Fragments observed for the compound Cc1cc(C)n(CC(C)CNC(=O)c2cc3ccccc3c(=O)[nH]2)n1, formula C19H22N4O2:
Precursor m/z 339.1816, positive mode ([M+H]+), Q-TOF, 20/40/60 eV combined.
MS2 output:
mass/charge: 89.0388 97.0762 109.0761 117.0338 144.0450 151.1237 153.0451 171.0559 172.0401 201.0665 243.1134 339.1822
Height: 19 3 6 5 100 27 9 23 65 14 60 93
assignment: - [C5H9N2+] [C6H9N2+] - [C9H6NO+] [C9H15N2+] [C10H5N2+] [C10H7N2O+] [C10H6NO2+] [C11H9N2O2+] [C14H15N2O2+] [C19H23N4O2+]
